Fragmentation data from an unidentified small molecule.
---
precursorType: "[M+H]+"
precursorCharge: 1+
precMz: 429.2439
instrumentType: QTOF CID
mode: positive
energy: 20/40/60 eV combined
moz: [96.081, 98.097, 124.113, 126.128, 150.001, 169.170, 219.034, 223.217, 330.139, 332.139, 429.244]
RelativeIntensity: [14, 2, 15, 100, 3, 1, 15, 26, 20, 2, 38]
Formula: C22H32N6OS
Smiles: CCN(CCC1CCN(Cc2nnc3n(C)c(=O)c4sccc4n23)CC1)CC1CC1
